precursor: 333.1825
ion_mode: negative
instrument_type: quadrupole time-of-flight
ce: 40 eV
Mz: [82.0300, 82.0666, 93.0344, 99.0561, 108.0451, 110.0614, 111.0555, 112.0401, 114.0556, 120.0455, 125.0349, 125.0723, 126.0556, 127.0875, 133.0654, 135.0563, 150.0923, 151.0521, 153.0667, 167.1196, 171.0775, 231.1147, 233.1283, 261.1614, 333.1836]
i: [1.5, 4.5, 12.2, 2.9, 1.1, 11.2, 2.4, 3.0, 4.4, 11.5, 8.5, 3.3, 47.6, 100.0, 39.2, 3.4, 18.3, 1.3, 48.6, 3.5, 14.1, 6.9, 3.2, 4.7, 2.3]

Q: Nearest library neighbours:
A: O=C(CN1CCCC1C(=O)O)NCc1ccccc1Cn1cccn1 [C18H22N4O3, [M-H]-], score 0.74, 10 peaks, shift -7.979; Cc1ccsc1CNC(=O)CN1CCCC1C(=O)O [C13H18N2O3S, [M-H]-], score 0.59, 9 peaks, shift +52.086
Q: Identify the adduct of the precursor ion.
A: [M-H]-
Q: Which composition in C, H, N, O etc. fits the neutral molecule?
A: C18H26N2O4
Q: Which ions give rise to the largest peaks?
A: 153.0667 C7H9N2O2-; 150.0923 C9H12NO-; 133.0654 C9H9O-; 127.0875 C6H11N2O-; 126.0556 C6H8NO2-
Q: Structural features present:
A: carboxylic acid; amide; tertiary amine; benzene ring; pyrrolidine
Q: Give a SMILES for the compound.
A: CCOc1ccccc1C(CC)NC(=O)CN1CCCC1C(=O)O
